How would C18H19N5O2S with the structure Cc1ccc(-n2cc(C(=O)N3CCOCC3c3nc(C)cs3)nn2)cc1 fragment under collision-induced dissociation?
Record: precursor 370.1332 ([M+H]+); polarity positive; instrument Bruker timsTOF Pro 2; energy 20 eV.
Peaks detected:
n	m/e	rel. int.	Annotation
1	257.075	1.00
2	229.109	0.72	C12H13N4O+
3	370.134	0.69	C18H20N5O2S+
4	158.060	0.31
5	160.076	0.15
6	201.103	0.12
7	215.118	0.10
8	243.113	0.09
9	142.033	0.09	C6H8NOS+
10	342.128	0.08
11	158.097	0.06
12	185.075	0.06	C8H13N2OS+
